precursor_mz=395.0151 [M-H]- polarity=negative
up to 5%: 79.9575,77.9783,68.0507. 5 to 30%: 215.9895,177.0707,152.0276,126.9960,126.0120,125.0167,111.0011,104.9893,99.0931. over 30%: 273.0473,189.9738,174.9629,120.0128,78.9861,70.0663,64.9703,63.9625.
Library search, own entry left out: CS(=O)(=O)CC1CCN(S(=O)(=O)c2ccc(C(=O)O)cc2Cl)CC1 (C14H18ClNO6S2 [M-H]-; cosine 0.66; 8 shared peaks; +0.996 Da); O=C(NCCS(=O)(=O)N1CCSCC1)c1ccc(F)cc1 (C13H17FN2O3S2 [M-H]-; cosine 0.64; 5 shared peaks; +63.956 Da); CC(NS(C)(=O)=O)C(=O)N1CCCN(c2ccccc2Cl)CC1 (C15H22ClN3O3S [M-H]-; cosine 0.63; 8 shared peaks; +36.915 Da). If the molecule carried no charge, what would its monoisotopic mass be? 396.0217. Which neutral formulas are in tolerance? C19H6F6O3 (+0.7 ppm), C12H6F6N6OS (-1.1 ppm), C17H3F3N6O3 (+1.3 ppm), C9H13ClF4N6OS2 (+1.7 ppm), C13H17ClN2O6S2 (+1.8 ppm); 121 CHNOPSFCl formulas within 5 ppm. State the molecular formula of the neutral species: C13H17ClN2O6S2. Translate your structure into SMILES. CS(=O)(=O)N1CCCN(S(=O)(=O)c2cc(Cl)cc(C(=O)O)c2)CC1. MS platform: Orbitrap ID-X. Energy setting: 60% (normalized).
